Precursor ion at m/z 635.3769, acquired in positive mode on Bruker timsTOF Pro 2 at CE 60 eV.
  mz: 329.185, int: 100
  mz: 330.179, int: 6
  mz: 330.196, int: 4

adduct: [2M+Na]+
formula: C17H26N2O3
